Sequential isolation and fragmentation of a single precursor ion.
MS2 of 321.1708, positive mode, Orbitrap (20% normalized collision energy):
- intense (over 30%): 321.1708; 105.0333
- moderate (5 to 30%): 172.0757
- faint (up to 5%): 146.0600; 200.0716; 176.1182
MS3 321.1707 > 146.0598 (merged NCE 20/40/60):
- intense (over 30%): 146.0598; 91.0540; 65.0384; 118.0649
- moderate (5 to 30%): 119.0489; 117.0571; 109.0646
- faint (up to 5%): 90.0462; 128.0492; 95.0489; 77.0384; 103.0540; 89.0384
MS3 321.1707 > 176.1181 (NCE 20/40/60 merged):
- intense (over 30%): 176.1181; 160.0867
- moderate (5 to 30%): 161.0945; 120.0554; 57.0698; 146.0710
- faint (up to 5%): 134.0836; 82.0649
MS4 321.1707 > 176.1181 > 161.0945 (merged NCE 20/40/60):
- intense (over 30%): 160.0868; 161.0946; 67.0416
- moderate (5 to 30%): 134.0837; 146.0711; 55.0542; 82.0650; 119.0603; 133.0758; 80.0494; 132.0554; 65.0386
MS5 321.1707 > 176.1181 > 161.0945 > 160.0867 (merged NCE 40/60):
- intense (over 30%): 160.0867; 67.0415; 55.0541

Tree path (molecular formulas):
C19H21N4O+ -(C10H13N3)-> C9H8NO+
C19H21N4O+ -(C9H7NO)-> C10H14N3+ -(CH3)-> C9H11N3+ -(H)-> C9H10N3+
Anyone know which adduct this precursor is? [M+H]+. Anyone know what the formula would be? C19H20N4O. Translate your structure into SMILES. CC(C)(C)c1cn2nc(C(=O)N3Cc4ccccc4C3)ccc2n1.
